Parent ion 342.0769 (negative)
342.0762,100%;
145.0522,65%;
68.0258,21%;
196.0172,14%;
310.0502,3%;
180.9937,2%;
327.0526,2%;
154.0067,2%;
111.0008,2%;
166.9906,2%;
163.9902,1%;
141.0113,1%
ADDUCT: [M-H]-
NEUTRAL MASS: 343.0836
CANDIDATE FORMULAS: C16H14ClN5O2 (+1.7 ppm), C11H14ClF4N5O (+5.5 ppm), C13H14FN3O7 (+7.6 ppm); 86 CHNOPSFCl formulas within 10 ppm
FORMULA: C16H14ClN5O2
FRAGMENTS: 310.0502 C15H9ClN5O-, 196.0172 C9H7ClNO2-, 145.0522 C7H5N4-, 68.0258 C2H2N3-
NEUTRAL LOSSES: CH4O (methanol) to 310.0502
RDBE: 12
GROUPS: amide, methoxy, benzene ring, pyridine, aryl chloride
SMILES: COc1ccc(Cl)cc1CNC(=O)c1ccnc(-n2cncn2)c1
NAME: N-[(5-chloro-2-methoxyphenyl)methyl]-2-(1H-1,2,4-triazol-1-yl)pyridine-4-carboxamide
INSTRUMENT: Bruker timsTOF Pro 2
COLLISION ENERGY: stepped 20/40/60 eV
CCS: 182.7
